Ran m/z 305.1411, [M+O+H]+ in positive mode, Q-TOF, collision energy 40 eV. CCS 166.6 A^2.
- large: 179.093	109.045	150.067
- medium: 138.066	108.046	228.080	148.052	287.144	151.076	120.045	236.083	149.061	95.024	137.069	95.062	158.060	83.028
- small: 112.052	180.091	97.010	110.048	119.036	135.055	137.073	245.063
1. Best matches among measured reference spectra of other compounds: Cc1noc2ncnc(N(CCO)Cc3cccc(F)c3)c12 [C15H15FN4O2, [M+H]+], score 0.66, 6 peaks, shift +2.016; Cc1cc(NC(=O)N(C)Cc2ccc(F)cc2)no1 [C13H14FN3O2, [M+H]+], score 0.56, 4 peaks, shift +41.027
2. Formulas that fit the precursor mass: C15H17FN4O (+0.9 ppm), C14H24O4S (-2.2 ppm), C14H21FO5 (+5.6 ppm); 24 CHNOPSFCl formulas within 10 ppm
3. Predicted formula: C15H17FN4O
4. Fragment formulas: 179.093 C8H11N4O+; 138.066 C6H8N3O+; 109.045 C7H6F+
5. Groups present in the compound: tertiary amine, benzene ring, pyrrolidine, pyrimidine, aryl fluoride
6. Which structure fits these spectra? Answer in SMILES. Nc1nc(O)cc(C2CCN(Cc3cccc(F)c3)C2)n1
